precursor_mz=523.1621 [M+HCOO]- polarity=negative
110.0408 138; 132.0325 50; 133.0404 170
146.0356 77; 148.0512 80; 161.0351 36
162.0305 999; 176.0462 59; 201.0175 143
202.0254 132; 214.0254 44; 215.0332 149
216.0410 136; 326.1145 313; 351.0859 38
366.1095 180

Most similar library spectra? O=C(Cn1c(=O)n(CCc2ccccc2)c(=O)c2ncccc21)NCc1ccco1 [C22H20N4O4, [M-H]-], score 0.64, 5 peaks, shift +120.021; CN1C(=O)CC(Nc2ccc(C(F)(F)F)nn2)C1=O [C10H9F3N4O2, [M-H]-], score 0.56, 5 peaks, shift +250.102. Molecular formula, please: C25H23FN4O5. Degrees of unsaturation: 16. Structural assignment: COc1ccc(CCn2c(=O)c3ncccc3n(CC(=O)Nc3ccc(F)cc3)c2=O)cc1OC. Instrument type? Orbitrap ID-X. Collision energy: 60% (normalized).
